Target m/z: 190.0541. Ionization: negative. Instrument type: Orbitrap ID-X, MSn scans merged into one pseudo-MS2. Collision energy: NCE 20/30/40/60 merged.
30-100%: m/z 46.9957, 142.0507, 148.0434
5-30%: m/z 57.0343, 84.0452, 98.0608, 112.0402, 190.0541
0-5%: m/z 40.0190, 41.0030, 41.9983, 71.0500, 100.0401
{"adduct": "[M-H]-", "formula": "C7H13NO3S", "precursor_ion": "C7H12NO3S-", "fragments": "148.0434 C5H10NO2S-, 142.0507 C6H8NO3-, 98.0608 C5H8NO-, 84.0452 C4H6NO-, 46.9957 CH3S-", "neutral_losses": "C2H2O (ketene) to 148.0434, CH4S (methanethiol) to 142.0507", "class": "Carboxylic acids and derivatives / Amino acids, peptides, and analogues", "smiles": "CSCCC(NC(C)=O)C(=O)O", "name": "N-Acetyl-L-methionine"}
